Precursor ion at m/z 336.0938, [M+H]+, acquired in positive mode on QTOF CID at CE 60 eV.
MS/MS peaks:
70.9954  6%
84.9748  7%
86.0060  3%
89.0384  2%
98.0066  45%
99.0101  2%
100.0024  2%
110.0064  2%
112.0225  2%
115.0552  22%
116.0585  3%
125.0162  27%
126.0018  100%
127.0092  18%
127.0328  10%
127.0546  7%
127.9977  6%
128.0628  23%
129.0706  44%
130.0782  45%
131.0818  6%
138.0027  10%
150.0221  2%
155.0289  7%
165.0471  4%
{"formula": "C16H18ClN3OS", "smiles": "NCCc1nc(C(=O)N2CCCC2c2ccccc2Cl)cs1"}
